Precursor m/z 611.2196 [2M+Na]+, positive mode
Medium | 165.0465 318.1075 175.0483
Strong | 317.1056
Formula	C13H18N4O2S
Smiles	CC(C)c1cc(NC(=O)NC(C)(C)c2nccs2)no1
Instrument	Bruker timsTOF Pro 2
Collision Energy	stepped 20/40/60 eV
Ccs	258.8
